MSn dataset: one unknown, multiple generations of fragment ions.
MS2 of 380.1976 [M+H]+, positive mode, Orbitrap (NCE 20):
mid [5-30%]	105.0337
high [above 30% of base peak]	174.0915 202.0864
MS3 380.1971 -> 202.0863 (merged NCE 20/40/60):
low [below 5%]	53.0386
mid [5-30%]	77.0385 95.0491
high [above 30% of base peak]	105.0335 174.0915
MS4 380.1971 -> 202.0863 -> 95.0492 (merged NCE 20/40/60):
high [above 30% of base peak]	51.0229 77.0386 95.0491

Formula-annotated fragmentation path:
C22H26N3O3+ -(C10H14N2O)-> C12H12NO2+
1. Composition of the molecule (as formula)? C22H25N3O3
2. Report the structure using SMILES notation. CN(C)C(=O)Cc1ccc(NC(=O)C2CCCN2C(=O)c2ccccc2)cc1
